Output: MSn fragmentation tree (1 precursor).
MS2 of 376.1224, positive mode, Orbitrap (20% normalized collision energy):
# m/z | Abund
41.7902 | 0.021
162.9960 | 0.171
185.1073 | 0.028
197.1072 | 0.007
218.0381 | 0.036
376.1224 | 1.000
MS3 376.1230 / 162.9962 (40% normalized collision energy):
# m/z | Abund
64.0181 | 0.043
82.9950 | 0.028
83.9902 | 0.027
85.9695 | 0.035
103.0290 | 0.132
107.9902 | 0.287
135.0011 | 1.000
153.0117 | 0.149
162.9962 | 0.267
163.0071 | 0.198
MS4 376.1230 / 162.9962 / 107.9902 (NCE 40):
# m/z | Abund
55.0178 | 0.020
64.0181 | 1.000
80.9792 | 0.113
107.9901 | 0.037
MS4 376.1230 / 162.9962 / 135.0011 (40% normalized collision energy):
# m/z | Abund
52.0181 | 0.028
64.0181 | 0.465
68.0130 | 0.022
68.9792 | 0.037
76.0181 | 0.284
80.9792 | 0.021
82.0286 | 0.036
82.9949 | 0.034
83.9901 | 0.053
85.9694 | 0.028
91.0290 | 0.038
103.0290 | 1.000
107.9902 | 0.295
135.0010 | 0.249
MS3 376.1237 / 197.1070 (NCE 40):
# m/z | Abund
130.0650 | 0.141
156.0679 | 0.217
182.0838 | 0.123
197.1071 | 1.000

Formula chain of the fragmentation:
C20H18N5OS+, minus C13H15N3 gives C7H3N2OS+, minus C2HNO gives C5H2NS+
C20H18N5OS+, minus C13H15N3 gives C7H3N2OS+, minus CO gives C6H3N2S+
C20H18N5OS+, minus C7H5N3OS gives C13H13N2+
1. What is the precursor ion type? [M+H]+
2. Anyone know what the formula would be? C20H17N5OS
3. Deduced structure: C1C(n2c(C3CC3)nc3ccccc32)CN1C(=O)c1ccc2nsnc2c1
